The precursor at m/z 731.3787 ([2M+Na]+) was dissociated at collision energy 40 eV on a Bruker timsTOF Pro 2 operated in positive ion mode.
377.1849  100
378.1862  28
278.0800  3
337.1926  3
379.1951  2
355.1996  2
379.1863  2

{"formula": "C21H26N2O3", "smiles": "CC(C)(O)CN(CC)C(=O)c1ccc(C)c(NC(=O)c2ccccc2)c1", "name": "3-benzamido-N-ethyl-N-(2-hydroxy-2-methylpropyl)-4-methylbenzamide"}
